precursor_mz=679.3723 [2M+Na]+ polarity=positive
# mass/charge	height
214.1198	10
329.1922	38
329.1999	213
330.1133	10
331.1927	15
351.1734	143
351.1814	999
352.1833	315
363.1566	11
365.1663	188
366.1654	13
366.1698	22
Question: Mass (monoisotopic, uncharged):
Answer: 328.1899
Question: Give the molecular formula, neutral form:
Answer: C18H24N4O2
Question: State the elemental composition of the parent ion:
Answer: C36H48N8NaO4+
Question: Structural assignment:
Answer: COc1ccc(CC2CCCN2C(=O)Nc2cc(C)nn2C)cc1
Question: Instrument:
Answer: Bruker timsTOF Pro 2
Question: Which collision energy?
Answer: stepped 20/40/60 eV
Question: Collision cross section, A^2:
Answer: 251.4
